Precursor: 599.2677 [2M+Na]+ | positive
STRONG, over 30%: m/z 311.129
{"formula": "C15H17FN4O", "instrument": "Bruker timsTOF Pro 2", "collision_energy": "40 eV", "ccs": "260.3"}
